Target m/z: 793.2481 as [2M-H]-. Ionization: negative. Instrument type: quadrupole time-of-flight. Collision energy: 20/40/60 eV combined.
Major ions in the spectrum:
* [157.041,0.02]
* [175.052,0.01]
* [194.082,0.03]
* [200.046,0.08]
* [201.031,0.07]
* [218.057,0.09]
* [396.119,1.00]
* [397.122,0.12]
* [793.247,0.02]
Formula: C20H19N3O6
Precursor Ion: C40H37N6O12-
Fragments: 396.119 C20H18N3O6-, 218.057 C10H8N3O3-, 200.046 C10H6N3O2-
Smiles: COc1cccc(C(CC(=O)O)NC(=O)Cn2c(=O)[nH]c3ccccc3c2=O)c1
